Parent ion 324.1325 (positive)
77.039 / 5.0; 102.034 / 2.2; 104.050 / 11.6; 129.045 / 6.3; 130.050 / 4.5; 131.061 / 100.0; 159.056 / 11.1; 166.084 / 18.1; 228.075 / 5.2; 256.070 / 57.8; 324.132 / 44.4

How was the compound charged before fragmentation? [M+H]+. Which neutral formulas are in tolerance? C16H16F3N3O (+2.1 ppm), C16H19F2N3S (-4.8 ppm), C13H17N5O5 (+7.0 ppm), C9H21F3N3O4P (+9.4 ppm); 42 CHNOPSFCl formulas within 10 ppm. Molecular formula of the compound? C16H16F3N3O. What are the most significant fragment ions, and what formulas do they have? 256.070 C11H9F3N3O+, 166.084 C7H11F3N+, 159.056 C9H7N2O+, 131.061 C8H7N2+, 129.045 C8H5N2+. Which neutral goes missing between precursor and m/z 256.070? C5H8. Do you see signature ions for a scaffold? 77.039 = phenyl. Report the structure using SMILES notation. CC(C1CC1)N(CC(F)(F)F)C(=O)c1cnc2ccccc2n1. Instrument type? Bruker timsTOF Pro 2. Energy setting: stepped 20/40/60 eV. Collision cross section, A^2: 170.3.
